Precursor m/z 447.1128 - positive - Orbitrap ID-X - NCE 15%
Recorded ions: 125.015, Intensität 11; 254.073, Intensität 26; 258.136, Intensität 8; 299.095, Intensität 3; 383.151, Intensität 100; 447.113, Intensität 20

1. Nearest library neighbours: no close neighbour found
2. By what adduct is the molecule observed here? [M+H]+
3. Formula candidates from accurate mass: C15H25ClF5O5P (+1.6 ppm), C22H23ClN2O4S (-2.7 ppm), C15H14F4N8O4 (-4.2 ppm), C14H18N6O11 (+4.9 ppm); 167 CHNOPSFCl formulas within 5 ppm
4. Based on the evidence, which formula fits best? C22H23ClN2O4S
5. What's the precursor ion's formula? C22H24ClN2O4S+
6. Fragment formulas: 258.136 C15H18N2O2+, 125.015 C7H6Cl+
7. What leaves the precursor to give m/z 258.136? C7H6ClO2S
8. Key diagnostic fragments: 125.015 = chlorobenzyl
9. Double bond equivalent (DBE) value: 12
10. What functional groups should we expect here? amide; sulfone; benzene ring; indole; aryl chloride
11. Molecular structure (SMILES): c1cccc(Cl)c1CS(=O)(=O)c1cn(CC(=O)NCC2CCCO2)c2ccccc12
